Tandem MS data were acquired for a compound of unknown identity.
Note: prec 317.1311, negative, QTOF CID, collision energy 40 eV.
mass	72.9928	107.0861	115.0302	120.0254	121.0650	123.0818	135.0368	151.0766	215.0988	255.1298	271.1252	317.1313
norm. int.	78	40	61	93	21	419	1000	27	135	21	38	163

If [M-H]- is correct, the neutral compound is 317.1311 + 1.0073 = 318.1384 Da.
The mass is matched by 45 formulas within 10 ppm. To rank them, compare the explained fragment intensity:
C17H19FN2O3 +1.3 ppm, 100%
C12H22N4O4S +6.9 ppm, 97%
C17H22N2O2S -5.7 ppm, 96%
C10H16F2N8O2 +6.1 ppm, 96%
Final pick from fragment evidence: C17H19FN2O3, at +1.3 ppm, RDBE 9.
Fragments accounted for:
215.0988 C13H12FN2-, loss of C4H6O3
135.0368 C7H4FN2-, loss of C10H14O3
123.0818 C8H11O-, loss of C9H7FN2O2
120.0254 C7H3FN-, loss of C10H15NO3
72.9928 C2HO3-, loss of C15H17FN2
The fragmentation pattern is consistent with N#Cc1c(F)cccc1N1CCC(C2CCC(C(=O)O)O2)CC1, formula C17H19FN2O3.
